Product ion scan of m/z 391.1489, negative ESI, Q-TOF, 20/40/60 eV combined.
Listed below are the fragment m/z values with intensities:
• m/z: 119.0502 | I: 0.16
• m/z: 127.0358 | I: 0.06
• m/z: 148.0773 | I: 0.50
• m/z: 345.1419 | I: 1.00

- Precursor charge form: [M+HCOO]-
- What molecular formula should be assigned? C19H20F2N2O2
- Structure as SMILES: C1Cc2ccc(O)cc2CN1C(=O)NC(C)Cc1c(F)cccc1F
